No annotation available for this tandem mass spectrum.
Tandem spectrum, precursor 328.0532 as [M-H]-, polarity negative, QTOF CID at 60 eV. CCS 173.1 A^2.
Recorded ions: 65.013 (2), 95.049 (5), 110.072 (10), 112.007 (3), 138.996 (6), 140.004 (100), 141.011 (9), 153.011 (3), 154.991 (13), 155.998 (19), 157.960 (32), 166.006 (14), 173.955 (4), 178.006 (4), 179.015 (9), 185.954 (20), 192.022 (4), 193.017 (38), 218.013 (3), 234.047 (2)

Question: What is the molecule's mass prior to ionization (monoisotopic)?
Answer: 329.0601
Question: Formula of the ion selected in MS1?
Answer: C13H15ClN3O3S-
Question: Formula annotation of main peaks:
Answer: 153.011 C8H6ClO-, 138.996 C7H4ClO-, 110.072 C5H8N3-
Question: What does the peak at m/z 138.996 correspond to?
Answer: C7H4ClO-
Question: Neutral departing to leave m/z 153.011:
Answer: C5H9N3O2S
Question: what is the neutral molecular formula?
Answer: C13H16ClN3O3S
Question: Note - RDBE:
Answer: 7
Question: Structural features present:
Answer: methoxy; aniline nitrogen; sulfonamide; benzene ring; pyrazole; aryl chloride
Question: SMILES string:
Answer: COc1cc(C)c(S(=O)(=O)Nc2cc(C)nn2C)cc1Cl
Question: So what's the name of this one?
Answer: 5-chloro-N-(1,3-dimethyl-1H-pyrazol-5-yl)-4-methoxy-2-methylbenzene-1-sulfonamide
